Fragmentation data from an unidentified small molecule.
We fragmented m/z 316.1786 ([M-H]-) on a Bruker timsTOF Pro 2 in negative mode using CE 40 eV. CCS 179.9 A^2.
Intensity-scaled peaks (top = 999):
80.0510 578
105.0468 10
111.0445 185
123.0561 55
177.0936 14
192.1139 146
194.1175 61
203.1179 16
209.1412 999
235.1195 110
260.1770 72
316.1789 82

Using [M-H]-, the arithmetic 316.1786 + 1.0073 gives 317.1859 Da for M.
Considering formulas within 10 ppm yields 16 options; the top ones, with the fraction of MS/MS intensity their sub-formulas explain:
C16H23N5O2 +2.2 ppm, 100%
C14H28N3O3P -3.0 ppm, 99%
C14H22F3N5 +9.9 ppm, 96%
Result: C16H23N5O2 (+2.2 ppm, RDBE 8). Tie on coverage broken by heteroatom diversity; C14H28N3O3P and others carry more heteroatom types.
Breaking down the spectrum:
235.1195 C11H15N4O2-, loss of C5H7N
209.1412 C10H17N4O-, loss of C6H5NO
192.1139 C10H14N3O-, loss of C6H8N2O
123.0561 C6H7N2O-, loss of C10H15N3O
80.0510 C5H6N-, loss of C11H16N4O2
Substructures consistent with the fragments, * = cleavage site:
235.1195 *C(=O)NC1CCCCC1Cc1n[nH]c(=O)n1C
209.1412 *NC1CCCCC1Cc1n[nH]c(=O)n1C
192.1139 *C1CCCCC1Cc1n[nH]c(=O)n1C
123.0561 *NC(=O)c1[nH]ccc1C
Compound: Cc1cc[nH]c1C(=O)NC1CCCCC1Cc1n[nH]c(=O)n1C; Formula: C16H23N5O2
